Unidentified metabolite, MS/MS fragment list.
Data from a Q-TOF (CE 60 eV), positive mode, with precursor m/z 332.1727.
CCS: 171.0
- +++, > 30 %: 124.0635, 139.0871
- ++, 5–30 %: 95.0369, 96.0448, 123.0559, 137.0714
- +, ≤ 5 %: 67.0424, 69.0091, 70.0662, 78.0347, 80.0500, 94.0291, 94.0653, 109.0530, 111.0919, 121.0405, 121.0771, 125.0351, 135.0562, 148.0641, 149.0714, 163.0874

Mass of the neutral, [M+H]+ basis: 332.1727 - 1.0073 = 331.1654 Da
Accurate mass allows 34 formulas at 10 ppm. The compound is C16H21N5O3 (+3.0 ppm, 9 rings plus double bonds).
Candidate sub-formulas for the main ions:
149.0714 C8H9N2O+, loss of C8H13N3O2
139.0871 C7H11N2O+, loss of C9H11N3O2
137.0714 C7H9N2O+, loss of C9H13N3O2
125.0351 C5H5N2O2+, loss of C11H17N3O
123.0559 C6H7N2O+, loss of C10H15N3O2
96.0448 C5H6NO+, loss of C11H16N4O2
70.0662 C4H8N+, loss of C12H14N4O3; pyrrolinium (proline/pyrrolidine immonium)
Substructure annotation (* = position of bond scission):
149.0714 *C(*)Oc1cccnc1N(C)C
139.0871 *Oc1cccnc1N(C)C
137.0714 *Oc1cccnc1N(C)C
125.0351 *C(=O)Nc1nocc1C
Here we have 3-{[2-(dimethylamino)pyridin-3-yl]oxy}-N-(4-methyl-1,2-oxazol-3-yl)pyrrolidine-1-carboxamide, C16H21N5O3, whose SMILES is CN(C)c1ncccc1OC1CCN(C(=O)Nc2nocc2C)C1.
